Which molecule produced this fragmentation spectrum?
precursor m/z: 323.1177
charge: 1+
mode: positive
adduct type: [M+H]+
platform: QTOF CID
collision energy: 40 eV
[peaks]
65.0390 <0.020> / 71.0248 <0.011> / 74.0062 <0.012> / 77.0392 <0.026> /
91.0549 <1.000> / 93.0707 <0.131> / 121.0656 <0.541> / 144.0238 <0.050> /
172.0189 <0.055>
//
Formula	C14H18N4O3S
Smiles	COc1ccccc1CN(C)C(=O)CSc1n[nH]c(=O)n1C
